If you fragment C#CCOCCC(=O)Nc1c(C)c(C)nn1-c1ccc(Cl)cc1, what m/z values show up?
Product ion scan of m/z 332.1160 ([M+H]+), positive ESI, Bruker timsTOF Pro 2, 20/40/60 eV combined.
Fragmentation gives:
111.000:6 126.011:4 145.077:22 146.084:29 152.027:5 154.042:7 164.027:13 167.036:8 168.031:5 205.052:5 222.080:77 248.059:11 332.117:100
